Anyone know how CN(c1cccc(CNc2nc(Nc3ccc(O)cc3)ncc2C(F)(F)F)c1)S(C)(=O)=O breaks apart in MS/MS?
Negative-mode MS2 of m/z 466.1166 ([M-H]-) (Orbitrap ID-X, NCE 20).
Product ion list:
+++ above 30% of base peak	466.117 388.139
++ 5-30%	446.110 368.132
+ below 5%	387.132 78.985
